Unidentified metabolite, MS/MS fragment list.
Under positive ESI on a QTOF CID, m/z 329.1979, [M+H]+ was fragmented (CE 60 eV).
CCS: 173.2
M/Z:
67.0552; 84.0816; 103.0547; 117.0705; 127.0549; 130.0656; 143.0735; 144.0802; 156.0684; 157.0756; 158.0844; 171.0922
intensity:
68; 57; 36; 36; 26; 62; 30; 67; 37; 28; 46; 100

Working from [M+H]+: M = 329.1979 - 1.0073 = 328.1906 Da.
10 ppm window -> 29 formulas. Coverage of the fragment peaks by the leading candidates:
C9H26FN8O2P +1.8 ppm, 59%
C18H24N4O2 +2.1 ppm, 84%
C11H21FN10O +6.8 ppm, 79%
C13H22F2N8 -8.9 ppm, 79%
C16H23F3N4 +9.6 ppm, 68%
Highest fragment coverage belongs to C18H24N4O2, which deviates by +2.1 ppm and has RDBE 9.
Annotated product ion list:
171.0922 C11H11N2+, loss of C7H14N2O2
158.0844 C10H10N2+, loss of C8H15N2O2
156.0684 C10H8N2+, loss of C8H17N2O2
130.0656 C9H8N+, loss of C9H17N3O2
103.0547 C8H7+, loss of C10H18N4O2
84.0816 C5H10N+, loss of C13H15N3O2
67.0552 C5H7+, loss of C13H18N4O2
Final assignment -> 3-(3-methoxycyclopentyl)-1-{2-[4-(1H-pyrazol-1-yl)phenyl]ethyl}urea, C18H24N4O2, COC1CCC(NC(=O)NCCc2ccc(-n3cccn3)cc2)C1
